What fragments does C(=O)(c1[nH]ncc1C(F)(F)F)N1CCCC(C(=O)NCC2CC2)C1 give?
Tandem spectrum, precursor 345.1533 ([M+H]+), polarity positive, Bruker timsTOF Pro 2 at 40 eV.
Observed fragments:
84.081 18
94.066 5
112.076 100
163.012 63
226.079 12
246.085 6
253.090 5
254.074 4
CCS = 176.2
